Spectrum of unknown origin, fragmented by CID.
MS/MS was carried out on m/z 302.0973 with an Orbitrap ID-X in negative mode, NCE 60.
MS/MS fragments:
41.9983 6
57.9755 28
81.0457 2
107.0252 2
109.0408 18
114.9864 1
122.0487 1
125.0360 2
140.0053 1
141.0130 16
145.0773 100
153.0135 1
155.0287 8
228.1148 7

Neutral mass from [M-H]-: 302.0973 + 1.0073 = 303.1046 Da.
For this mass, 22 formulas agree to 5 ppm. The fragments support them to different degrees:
C7H19ClFN7OS +0.5 ppm, 77%
C15H17N3O2S +1.4 ppm, 99%
C12H18FN3O3S -2.4 ppm, 96%
The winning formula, C15H17N3O2S, shows a +1.4 ppm deviation and RDBE 9.
My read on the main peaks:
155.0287 C6H7N2OS-, loss of C9H9NO
141.0130 C5H5N2OS-, loss of C10H11NO
109.0408 C5H5N2O-, loss of C10H11NOS
57.9755 CNS-, loss of C14H16N2O2
41.9983 CNO-, loss of C14H16N2OS; cyanate
Assign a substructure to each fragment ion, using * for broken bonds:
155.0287 *CSc1nc(=O)cc(C)[nH]1
141.0130 *Sc1nc(=O)cc(C)[nH]1
109.0408 *c1nc(=O)cc(C)[nH]1
Confirmed: O=c1cc(C)[nH]c(SCC(=O)Nc2cc(C)ccc2C)n1 (C15H17N3O2S).
